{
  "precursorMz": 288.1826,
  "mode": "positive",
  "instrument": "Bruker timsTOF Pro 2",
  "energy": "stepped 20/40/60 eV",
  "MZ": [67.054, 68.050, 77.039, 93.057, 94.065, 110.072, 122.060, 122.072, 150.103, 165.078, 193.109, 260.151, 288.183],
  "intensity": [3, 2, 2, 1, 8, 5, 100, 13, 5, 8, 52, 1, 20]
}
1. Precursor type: [M+H]+
2. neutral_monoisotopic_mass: 287.1746
3. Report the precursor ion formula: C15H22N5O+
4. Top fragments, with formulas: 193.109 C9H13N4O+; 165.078 C7H9N4O+; 122.072 C6H8N3+; 122.060 C7H8NO+; 94.065 C6H8N+
5. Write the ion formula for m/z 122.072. C6H8N3+
6. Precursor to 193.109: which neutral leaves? C6H9N
7. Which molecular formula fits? C15H21N5O
8. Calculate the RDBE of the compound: 8
9. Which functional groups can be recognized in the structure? amide
10. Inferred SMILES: Cc1ccc(C(=O)NCc2nnc(C3CCC3)n2C)n1C
